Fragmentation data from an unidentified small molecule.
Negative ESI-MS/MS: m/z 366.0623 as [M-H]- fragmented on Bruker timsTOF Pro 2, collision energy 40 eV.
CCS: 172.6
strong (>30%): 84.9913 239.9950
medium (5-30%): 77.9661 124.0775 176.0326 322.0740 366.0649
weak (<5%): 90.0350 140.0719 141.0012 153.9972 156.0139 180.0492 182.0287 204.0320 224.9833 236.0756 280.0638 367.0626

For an [M-H]- ion, the uncharged species has mass 366.0623 + 1.0073 = 367.0696 Da.
133 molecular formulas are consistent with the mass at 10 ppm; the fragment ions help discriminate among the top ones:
C10H15F2N7O2S2 -0.3 ppm, 99%
C16H13F3N3O2P -0.5 ppm, 99%
C12H13N7O5S -0.8 ppm, 99%
C14H16F3NO5S -1.5 ppm, 99%
C11H17N3O9S +2.8 ppm, 99%
Fragment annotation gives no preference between C14H16F3NO5S and C12H13N7O5S; C14H16F3NO5S is the formula (-1.5 ppm, RDBE 6).
Here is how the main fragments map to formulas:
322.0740 C13H15F3NO3S-, loss of carbon dioxide (CO2)
239.9950 C7H5F3NO3S-, loss of C7H10O2
153.9972 C6H4NO2S-, loss of C8H11F3O3
140.0719 C7H10NO2-, loss of C7H5F3O3S
84.9913 CF3O-, loss of C13H15NO4S
77.9661 NO2S-, loss of C14H15F3O3
Interpreted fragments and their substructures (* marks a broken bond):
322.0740 *C1CCC(NS(=O)(=O)c2ccccc2OC(F)(F)F)CC1
239.9950 *NS(=O)(=O)c1ccccc1OC(F)(F)F
153.9972 *NS(=O)(=O)c1ccccc1*
140.0719 *NC1CCC(C(=O)O)CC1
The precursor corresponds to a C14H16F3NO5S species with structure O=C(O)C1CCC(NS(=O)(=O)c2ccccc2OC(F)(F)F)CC1.
Chiral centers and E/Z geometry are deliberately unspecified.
